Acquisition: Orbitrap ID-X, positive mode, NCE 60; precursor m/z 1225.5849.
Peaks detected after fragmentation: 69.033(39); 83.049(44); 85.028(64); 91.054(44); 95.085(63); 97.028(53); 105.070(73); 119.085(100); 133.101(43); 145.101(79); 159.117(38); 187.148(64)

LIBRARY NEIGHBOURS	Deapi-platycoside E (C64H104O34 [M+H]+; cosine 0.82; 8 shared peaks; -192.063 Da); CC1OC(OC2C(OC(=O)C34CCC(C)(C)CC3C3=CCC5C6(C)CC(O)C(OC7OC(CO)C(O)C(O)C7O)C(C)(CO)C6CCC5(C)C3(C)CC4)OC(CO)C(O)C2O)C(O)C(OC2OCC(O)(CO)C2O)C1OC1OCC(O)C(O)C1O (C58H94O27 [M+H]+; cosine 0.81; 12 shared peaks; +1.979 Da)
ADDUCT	[M+H]+
NEUTRAL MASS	1224.5775
FORMULA	C57H92O28
FRAGMENTS	97.028 C5H5O2+, 85.028 C4H5O2+, 69.033 C4H5O+
SMILES	CC1OC(OC2C(OC(=O)C34CCC(C)(C)CC3C3=CCC5C6(C)CC(O)C(OC7OC(CO)C(O)C(O)C7O)C(CO)(CO)C6CCC5(C)C3(C)CC4O)OCC(O)C2O)C(O)C(O)C1OC1OCC(O)C(OC2OCC(O)(CO)C2O)C1O
NAME	Platycodin D
REPORTED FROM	Platycodon grandiflorus
